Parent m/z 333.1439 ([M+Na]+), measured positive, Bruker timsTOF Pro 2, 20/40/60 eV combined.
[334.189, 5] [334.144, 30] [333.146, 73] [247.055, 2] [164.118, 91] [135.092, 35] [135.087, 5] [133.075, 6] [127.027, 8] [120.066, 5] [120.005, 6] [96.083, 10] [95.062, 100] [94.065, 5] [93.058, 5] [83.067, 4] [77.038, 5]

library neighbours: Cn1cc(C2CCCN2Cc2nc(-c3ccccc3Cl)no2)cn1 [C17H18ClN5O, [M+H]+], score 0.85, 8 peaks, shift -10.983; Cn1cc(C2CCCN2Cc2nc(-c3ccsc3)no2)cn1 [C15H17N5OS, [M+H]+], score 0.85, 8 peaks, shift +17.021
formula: C16H18N6O
fragments: 164.118 C9H14N3+; 135.092 C8H11N2+; 133.075 C8H9N2+; 127.027 C6H4N2Na+; 120.066 C5H9N2Na+; 95.062 C5H7N2+; 94.065 C6H8N+; 93.058 C6H7N+
smiles: Cn1cc(C2CCCN2Cc2nc(-c3ccccn3)no2)cn1
